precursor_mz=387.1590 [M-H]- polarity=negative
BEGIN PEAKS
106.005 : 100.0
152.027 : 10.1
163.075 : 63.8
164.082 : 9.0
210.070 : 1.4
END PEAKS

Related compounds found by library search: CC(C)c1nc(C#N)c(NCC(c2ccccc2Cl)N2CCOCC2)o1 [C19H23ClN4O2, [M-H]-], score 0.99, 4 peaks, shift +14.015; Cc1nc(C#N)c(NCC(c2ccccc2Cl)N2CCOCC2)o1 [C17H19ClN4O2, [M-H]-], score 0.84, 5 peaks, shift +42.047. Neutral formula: C20H25ClN4O2. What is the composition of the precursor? C20H24ClN4O2-. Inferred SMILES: CC(C)(C)c1nc(C#N)c(NCC(c2ccccc2Cl)N2CCOCC2)o1. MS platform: Bruker timsTOF Pro 2. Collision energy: 40 eV. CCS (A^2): 202.0.
